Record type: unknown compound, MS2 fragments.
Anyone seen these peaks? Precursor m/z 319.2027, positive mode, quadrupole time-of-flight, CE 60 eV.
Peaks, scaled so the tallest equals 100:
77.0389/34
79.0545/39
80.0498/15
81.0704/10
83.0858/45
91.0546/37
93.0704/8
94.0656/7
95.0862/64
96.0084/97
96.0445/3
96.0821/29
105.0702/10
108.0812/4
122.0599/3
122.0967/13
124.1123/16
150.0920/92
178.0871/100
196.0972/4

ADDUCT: [M+H]+
NEUTRAL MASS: 318.1943
FORMULA: C18H26N2O3
GROUPS: amide, pyrrolidine
SMILES: O=C(c1coc(C2CCCCC2)n1)N1CCCC1C1CCCO1
